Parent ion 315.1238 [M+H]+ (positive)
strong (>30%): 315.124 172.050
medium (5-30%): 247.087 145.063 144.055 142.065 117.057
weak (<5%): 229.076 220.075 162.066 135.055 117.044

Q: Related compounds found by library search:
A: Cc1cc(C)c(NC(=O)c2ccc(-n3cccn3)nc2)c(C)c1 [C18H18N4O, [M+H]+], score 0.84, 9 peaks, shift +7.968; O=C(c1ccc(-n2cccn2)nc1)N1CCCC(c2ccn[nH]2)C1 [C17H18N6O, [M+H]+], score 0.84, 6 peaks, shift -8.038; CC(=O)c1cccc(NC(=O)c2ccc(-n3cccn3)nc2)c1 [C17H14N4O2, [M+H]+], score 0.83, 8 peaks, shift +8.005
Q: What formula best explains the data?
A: C19H14N4O
Q: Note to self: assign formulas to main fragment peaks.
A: 247.087 C16H11N2O+, 172.050 C9H6N3O+, 145.063 C8H7N3+, 144.055 C8H6N3+, 142.065 C10H8N+
Q: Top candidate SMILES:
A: c1ccn(-c2ccc(C(=O)Nc3ccc4ccccc4c3)cn2)n1
Q: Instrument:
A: Orbitrap ID-X
Q: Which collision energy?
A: NCE 20/45/60 merged
